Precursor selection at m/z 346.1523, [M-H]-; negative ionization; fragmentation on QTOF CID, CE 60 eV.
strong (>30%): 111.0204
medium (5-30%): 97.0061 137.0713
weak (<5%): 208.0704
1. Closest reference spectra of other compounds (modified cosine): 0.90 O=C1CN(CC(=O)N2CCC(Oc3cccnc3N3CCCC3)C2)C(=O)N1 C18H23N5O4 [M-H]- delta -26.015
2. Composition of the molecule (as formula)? C16H21N5O4
3. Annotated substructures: amide; imide; urea; pyridine; pyrrolidine
4. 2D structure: CN(C)c1ncccc1OC1CCN(C(=O)CN2CC(=O)NC2=O)C1
